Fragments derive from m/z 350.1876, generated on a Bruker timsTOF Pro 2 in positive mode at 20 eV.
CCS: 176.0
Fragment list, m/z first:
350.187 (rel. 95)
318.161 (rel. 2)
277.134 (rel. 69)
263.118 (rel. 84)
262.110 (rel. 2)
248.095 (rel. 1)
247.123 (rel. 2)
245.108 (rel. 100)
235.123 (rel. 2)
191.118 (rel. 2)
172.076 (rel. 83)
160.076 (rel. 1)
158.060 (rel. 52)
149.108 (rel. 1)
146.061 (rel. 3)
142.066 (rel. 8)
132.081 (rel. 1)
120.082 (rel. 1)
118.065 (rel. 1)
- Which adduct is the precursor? [M+H]+
- From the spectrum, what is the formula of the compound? C21H23N3O2
- Resolved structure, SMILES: COc1nc2ccccc2cc1CNc1cccc(CN(C)C(C)=O)c1
